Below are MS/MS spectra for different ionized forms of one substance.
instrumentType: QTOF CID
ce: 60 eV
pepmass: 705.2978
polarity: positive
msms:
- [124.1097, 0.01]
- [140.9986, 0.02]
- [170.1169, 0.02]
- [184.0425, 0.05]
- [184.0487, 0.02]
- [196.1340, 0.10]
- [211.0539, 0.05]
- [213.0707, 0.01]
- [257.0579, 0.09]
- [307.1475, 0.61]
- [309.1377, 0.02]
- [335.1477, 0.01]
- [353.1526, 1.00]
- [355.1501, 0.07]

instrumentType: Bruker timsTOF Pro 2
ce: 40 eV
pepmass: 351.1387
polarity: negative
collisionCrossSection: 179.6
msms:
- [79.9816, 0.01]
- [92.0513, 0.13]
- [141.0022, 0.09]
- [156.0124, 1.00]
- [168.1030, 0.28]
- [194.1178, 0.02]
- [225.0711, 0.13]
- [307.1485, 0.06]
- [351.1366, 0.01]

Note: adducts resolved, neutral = 352.1453 from 705.2978 as [2M+H]+, 352.1460 from 351.1387 as [M-H]-.
FORMULA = C17H24N2O4S
FRAGMENTS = from the [M-H]- precursor, 225.0711 C10H13N2O2S-; 168.1030 C9H14NO2-; 156.0124 C6H6NO2S-; 141.0022 C6H5O2S-; 92.0513 C6H6N-
NAME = 1-(2-benzenesulfonamidoethyl)-octahydro-1H-indole-2-carboxylic acid
SMILES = O=C(O)C1CC2CCCCC2N1CCNS(=O)(=O)c1ccccc1
